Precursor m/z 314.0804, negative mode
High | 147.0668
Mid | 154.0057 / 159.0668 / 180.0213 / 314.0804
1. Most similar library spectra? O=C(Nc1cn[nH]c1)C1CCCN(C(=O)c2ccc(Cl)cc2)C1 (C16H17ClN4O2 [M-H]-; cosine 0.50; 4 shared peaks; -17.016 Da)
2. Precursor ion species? [M-H]-
3. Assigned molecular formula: C15H14ClN5O
4. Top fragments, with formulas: 180.0213 C9H7ClNO-, 154.0057 C7H5ClNO-, 147.0668 C7H7N4-
5. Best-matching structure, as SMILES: O=C(NCCCc1cnc2ncnn2c1)c1cccc(Cl)c1
6. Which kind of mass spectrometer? Orbitrap ID-X
7. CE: 20% (normalized)
